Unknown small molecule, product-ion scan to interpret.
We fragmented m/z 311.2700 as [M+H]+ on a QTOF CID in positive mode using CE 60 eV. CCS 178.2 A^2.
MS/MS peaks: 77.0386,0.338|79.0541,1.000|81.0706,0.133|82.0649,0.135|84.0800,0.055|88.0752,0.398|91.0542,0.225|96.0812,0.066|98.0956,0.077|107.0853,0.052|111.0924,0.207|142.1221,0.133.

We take [M+H]+, so the intact neutral weighs 311.2700 - 1.0073 = 310.2627 Da.
Note: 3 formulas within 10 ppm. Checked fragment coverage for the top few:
C18H34N2O2 +2.2 ppm, 80%
C11H31FN8O +7.2 ppm, 14%
C13H32F2N6 -9.4 ppm, 14%
Given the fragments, C18H34N2O2 is the most plausible formula (+2.2 ppm; RDBE 3).
Fragment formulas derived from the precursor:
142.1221 C8H16NO+, loss of C10H19NO
111.0924 C6H11N2+, loss of C12H24O2
98.0956 C6H12N+, loss of C12H23NO2
91.0542 C7H7+, loss of C11H28N2O2
88.0752 C4H10NO+, loss of C14H25NO
82.0649 C5H8N+, loss of C13H27NO2
81.0706 C6H9+, loss of C12H26N2O2
79.0541 C6H7+, loss of C12H28N2O2
77.0386 C6H5+, loss of C12H30N2O2
Q: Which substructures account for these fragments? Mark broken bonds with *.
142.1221 *C1CCN(CCOC)CC1
111.0924 *CN1CCC(N*)CC1
98.0956 *CN1CCC(*)CC1
82.0649 *C1CCN(*)CC1
Note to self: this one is CCOC1CC(NC2CCN(CCOC)CC2)C12CCCC2, C18H34N2O2.
